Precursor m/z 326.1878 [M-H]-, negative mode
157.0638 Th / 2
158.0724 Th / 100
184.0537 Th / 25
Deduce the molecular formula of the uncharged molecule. C19H25N3O2
Formula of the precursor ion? C19H24N3O2-
Which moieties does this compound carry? amide; benzene ring; pyrazole
Any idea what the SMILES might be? c1(-c2ccccc2)cc(NC(=O)C2CCCOC2C)n(C(C)C)n1
Instrument: Bruker timsTOF Pro 2
Which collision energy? 60 eV
Collision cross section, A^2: 189.5
